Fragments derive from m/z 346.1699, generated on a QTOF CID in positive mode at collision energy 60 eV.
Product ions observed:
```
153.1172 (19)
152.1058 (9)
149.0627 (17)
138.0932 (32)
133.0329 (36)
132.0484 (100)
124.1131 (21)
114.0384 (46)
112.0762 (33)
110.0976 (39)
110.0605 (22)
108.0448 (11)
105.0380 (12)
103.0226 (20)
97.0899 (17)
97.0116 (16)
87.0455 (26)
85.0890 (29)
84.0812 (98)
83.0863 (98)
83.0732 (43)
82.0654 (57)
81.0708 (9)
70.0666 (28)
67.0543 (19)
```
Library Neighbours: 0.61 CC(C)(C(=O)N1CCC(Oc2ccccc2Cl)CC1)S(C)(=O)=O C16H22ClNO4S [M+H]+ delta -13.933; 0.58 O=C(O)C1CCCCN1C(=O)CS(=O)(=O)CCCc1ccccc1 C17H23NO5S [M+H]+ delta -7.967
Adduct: [M+H]+
Neutral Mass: 345.1610
Formula: C16H27NO5S
Fragments: 132.0484 C5H10NOS+; 84.0812 C5H10N+; 83.0863 C6H11+
Diagnostic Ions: 84.0812 = tetrahydropyridinium (piperidine type)
Rdbe: 4
Smiles: S(=O)(=O)(C1CCCCC1)C1CCN(C(=O)C(C)(C)C(=O)O)CC1
Name: 3-[4-(cyclohexanesulfonyl)piperidin-1-yl]-2,2-dimethyl-3-oxopropanoic acid
